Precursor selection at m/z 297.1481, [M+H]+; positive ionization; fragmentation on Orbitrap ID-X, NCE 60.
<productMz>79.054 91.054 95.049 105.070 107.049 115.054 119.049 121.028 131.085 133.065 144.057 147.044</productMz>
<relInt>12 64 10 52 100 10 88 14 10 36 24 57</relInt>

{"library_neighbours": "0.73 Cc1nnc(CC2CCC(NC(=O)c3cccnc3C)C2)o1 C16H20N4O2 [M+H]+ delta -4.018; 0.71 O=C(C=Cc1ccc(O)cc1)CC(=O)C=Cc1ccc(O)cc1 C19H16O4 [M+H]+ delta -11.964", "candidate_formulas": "C9H18F2N6O3 (-0.1 ppm), C19H20O3 (-1.4 ppm), C14H21ClN4O (+1.5 ppm), C11H22ClFN4O2 (-2.4 ppm), C13H26Cl2N2O (-4.7 ppm); 15 CHNOPSFCl formulas within 5 ppm", "formula": "C19H20O3", "precursor_ion": "C19H21O3+", "fragments": "147.044 C9H7O2+, 119.049 C8H7O+, 107.049 C7H7O+, 105.070 C8H9+, 91.054 C7H7+", "class": "Diarylheptanoids / Linear diarylheptanoids", "groups": "ketone; phenol; benzene ring", "smiles": "O=C(C=Cc1ccc(O)cc1)CCCCc1ccc(O)cc1", "name": "1,7-Bis(4-hydroxyphenyl)hept-1-en-3-one"}
